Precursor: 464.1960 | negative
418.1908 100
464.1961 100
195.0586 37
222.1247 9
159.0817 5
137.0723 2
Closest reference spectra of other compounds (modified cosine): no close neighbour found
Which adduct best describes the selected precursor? [M+HCOO]-
Neutral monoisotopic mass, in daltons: 419.1976
Neutral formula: C22H30ClN3O3
Annotate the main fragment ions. 418.1908 C22H29ClN3O3-; 222.1247 C11H16N3O2-; 195.0586 C11H12ClO-
Which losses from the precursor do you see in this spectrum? CH2O2 (formic acid from the adduct) to 418.1908
Structure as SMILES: O=C(NCC1(c2ccc(Cl)cc2)CCOCC1)NC1CCN(C(=O)C2CC2)CC1
Instrument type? Bruker timsTOF Pro 2
CE: stepped 20/40/60 eV
CCS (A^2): 213.9
